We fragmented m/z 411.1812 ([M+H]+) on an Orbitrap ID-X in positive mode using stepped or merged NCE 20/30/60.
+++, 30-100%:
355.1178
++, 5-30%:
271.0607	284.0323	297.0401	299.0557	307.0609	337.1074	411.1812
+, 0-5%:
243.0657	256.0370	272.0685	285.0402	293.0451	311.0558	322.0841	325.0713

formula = C24H26O6
np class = Shikimates and Phenylpropanoids > Xanthones > Plant xanthones
smiles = COc1c(O)cc2c(=O)c3c(O)cc(O)c(CC=C(C)C)c3oc2c1CC=C(C)C
name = Cratoxyarborenone E
main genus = Cratoxylum
